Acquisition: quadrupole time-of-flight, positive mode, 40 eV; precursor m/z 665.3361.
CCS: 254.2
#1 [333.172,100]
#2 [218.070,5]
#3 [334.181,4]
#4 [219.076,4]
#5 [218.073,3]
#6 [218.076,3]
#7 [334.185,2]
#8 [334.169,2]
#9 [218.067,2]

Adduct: [2M+H]+. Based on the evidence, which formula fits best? C17H21FN4O2.
